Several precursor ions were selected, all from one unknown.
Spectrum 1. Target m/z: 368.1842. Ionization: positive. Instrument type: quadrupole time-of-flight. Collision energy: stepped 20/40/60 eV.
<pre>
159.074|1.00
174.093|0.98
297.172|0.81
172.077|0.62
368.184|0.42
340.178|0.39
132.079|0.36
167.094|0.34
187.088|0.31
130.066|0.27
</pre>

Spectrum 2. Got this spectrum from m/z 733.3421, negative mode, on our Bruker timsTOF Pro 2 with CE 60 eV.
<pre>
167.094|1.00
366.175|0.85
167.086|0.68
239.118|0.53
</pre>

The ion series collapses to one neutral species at 367.1769 from 368.1842 as [M+H]+; 367.1747 from 733.3421 as [2M-H]-.
1. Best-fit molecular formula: C18H21N7O2
2. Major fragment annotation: from the [M+H]+ precursor, 167.094 C7H11N4O+
3. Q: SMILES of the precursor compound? CCc1ccccc1-n1cc(C(=O)N2CCCC(c3nc(=O)[nH][nH]3)C2)nn1
